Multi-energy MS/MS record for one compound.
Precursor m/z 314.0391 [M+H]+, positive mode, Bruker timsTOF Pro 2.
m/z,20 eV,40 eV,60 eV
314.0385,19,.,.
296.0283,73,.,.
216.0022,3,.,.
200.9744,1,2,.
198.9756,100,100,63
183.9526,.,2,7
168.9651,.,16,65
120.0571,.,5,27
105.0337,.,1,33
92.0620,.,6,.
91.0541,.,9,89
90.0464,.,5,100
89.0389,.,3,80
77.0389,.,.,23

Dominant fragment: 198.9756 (C8H8BrO+) at low energy, 90.0464 (C7H6+) at high energy.
{"fragments": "296.0283 C13H15BrNO2+, 198.9756 C8H8BrO+, 168.9651 C7H6Br+, 120.0571 C8H8O+, 105.0337 C7H5O+, 91.0541 C7H7+, 90.0464 C7H6+, 89.0389 C7H5+", "formula": "C13H16BrNO3", "name": "N-[(3-bromo-5-methoxyphenyl)methyl]-1-hydroxycyclobutane-1-carboxamide", "smiles": "COc1cc(Br)cc(CNC(=O)C2(O)CCC2)c1"}
